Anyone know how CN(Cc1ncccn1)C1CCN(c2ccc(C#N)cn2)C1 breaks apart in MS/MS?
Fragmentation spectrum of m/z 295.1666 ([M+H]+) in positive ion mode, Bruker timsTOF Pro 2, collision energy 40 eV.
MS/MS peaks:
big peaks: [103.029 [C6H3N2+]	172.087 [C10H10N3+]]
mid-size peaks: [130.040 [C7H4N3+]	132.056 [C7H6N3+]	144.056 [C8H6N3+]	157.064 [C9H7N3+]	158.071 [C9H8N3+]	170.072 [C10H8N3+]]
CCS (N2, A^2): 169.1
